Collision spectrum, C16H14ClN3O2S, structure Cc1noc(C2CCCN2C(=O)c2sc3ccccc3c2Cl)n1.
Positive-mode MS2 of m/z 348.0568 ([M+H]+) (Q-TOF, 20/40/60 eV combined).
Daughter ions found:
194.9675|100% = C9H4ClOS+, 166.9724|29% = C8H4ClS+, 123.0004|8%, 264.0246|5% = C13H11ClNOS+, 132.0036|4% = C8H4S+, 348.0571|4% = C16H15ClN3O2S+
